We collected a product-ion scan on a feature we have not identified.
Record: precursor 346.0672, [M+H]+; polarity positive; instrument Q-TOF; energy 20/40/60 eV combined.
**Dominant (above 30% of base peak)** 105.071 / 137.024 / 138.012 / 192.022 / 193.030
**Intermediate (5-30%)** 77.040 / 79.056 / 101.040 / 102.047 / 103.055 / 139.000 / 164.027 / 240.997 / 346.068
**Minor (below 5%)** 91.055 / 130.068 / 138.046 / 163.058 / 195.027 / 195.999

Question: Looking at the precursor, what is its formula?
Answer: C18H17ClNO2S+
Question: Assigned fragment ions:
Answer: 192.022 C10H7ClNO+; 164.027 C9H7ClN+; 105.071 C8H9+; 103.055 C8H7+; 77.040 C6H5+
Question: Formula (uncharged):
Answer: C18H16ClNO2S
Question: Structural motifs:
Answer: benzene ring, aryl chloride
Question: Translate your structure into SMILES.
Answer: Cc1cccc(CS(=O)Cc2coc(-c3ccccc3Cl)n2)c1
